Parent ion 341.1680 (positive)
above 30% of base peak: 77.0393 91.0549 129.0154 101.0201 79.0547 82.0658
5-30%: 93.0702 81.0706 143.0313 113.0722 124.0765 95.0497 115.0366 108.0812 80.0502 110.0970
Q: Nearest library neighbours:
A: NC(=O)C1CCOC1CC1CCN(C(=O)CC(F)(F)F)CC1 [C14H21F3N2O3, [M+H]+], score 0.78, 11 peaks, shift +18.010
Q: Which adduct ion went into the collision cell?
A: [M+H]+
Q: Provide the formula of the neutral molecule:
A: C17H22F2N2O3
Q: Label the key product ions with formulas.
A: 129.0154 C6H3F2O+, 101.0201 C5H3F2+, 79.0547 C6H7+
Q: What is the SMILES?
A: CC(COc1ccc(F)cc1F)NC(=O)N1CCC2(CCO2)CC1
Q: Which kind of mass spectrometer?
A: Bruker timsTOF Pro 2
Q: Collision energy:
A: 60 eV
Q: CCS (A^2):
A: 180.4
